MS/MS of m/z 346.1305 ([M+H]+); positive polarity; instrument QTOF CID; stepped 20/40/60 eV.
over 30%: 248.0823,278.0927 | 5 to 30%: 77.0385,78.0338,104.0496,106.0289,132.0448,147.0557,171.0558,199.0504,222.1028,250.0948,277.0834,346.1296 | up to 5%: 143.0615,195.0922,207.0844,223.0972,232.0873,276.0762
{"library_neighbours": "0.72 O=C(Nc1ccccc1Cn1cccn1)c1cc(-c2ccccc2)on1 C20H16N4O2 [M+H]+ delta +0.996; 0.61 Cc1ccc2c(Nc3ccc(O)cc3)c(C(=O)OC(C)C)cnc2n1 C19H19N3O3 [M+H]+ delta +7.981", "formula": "C19H15N5O2", "fragments": "278.0927 C16H12N3O2+; 248.0823 C15H10N3O+; 222.1028 C14H12N3+; 171.0558 C10H7N2O+; 132.0448 C8H6NO+; 104.0496 C7H6N+; 78.0338 C5H4N+; 77.0385 C6H5+", "diagnostic_ions": "77.0385 = phenyl", "name": "N-{3-[(1H-pyrazol-1-yl)methyl]phenyl}-5-(pyridin-3-yl)-1,2-oxazole-3-carboxamide", "smiles": "C(=O)(Nc1cccc(Cn2cccn2)c1)c1cc(-c2cccnc2)on1"}
